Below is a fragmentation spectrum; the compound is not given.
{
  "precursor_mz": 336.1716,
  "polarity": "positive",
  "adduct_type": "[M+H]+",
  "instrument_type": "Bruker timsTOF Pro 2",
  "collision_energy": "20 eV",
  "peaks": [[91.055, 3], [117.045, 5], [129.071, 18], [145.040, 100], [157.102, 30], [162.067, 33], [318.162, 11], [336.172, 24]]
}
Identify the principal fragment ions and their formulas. 162.067 C8H8N3O+; 157.102 C12H13+; 145.040 C8H5N2O+. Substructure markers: 91.055 = benzyl/tropylium. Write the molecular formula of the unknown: C20H21N3O2. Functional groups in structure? amide, alcohol, benzene ring, pyrimidine. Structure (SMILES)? O=C(NCC1(CO)CC(c2ccccc2)C1)c1cc2cccn2cn1. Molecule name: N-{[1-(hydroxymethyl)-3-phenylcyclobutyl]methyl}pyrrolo[1,2-c]pyrimidine-3-carboxamide.
